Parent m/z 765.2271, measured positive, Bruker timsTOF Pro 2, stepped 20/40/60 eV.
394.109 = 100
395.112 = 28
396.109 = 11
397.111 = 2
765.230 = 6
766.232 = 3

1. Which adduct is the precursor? [2M+Na]+
2. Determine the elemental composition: C20H21NO4S
3. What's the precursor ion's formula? C40H42N2NaO8S2+
